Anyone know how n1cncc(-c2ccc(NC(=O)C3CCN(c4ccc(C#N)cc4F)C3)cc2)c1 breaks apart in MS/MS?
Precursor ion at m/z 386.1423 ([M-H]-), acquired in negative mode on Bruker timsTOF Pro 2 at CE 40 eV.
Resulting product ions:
- +++, >30%: 170.0729 [C10H8N3-]
- ++, 5-30%: 135.0364 [C7H4FN2-] 153.0463 [C10H5N2-] 155.0618 [C10H7N2-] 183.0570 [C11H7N2O-]
- +, <5%: 143.0251 189.0838 [C11H10FN2-] 203.0629 [C11H8FN2O-] 386.1419 [C22H17FN5O-]
Ion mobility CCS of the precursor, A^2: 202.3
